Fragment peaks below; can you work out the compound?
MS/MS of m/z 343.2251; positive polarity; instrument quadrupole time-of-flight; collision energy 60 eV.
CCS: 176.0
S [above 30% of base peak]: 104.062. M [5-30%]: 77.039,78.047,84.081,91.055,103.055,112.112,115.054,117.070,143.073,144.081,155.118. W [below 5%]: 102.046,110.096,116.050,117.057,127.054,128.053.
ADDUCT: [M+H]+
FORMULA: C18H26N6O
SMILES: CCN1CCC(NC(=O)NC(C)c2ccc(-n3ccnn3)cc2)CC1
